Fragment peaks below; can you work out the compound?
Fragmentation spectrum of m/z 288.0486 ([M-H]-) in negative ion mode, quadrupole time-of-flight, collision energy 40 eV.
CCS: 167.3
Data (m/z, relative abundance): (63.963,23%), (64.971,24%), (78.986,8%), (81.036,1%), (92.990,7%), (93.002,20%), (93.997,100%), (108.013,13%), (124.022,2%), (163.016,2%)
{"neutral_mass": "289.0555", "formula": "C10H15N3O3S2", "rdbe": "5", "smiles": "CNS(=O)(=O)CCNC(=O)c1csc(C2CC2)n1"}
